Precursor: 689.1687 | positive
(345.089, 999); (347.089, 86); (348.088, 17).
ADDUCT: [2M+H]+
FORMULA: C15H15F3N2O2S
PRECURSOR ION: C30H31F6N4O4S2+
RDBE: 8
INSTRUMENT: Bruker timsTOF Pro 2
COLLISION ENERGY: 20 eV
CCS: 244.8
